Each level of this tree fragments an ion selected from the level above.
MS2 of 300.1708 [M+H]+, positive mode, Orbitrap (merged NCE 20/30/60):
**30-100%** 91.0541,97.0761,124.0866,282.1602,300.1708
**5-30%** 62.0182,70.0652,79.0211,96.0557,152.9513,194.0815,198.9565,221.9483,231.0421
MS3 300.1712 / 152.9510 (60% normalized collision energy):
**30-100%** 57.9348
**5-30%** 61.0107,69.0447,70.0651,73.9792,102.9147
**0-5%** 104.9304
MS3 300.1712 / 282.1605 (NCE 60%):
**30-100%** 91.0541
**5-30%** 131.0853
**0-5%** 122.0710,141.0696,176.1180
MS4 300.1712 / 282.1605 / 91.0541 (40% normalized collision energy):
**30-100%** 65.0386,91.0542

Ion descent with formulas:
C17H22N3O2+, minus H2O gives C17H20N3O+, minus C10H13N3O gives C7H7+
Molecular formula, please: C17H21N3O2
Report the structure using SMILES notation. c1n[nH]c2c1N(C(=O)C(C)(O)CCc1ccccc1)CCC2
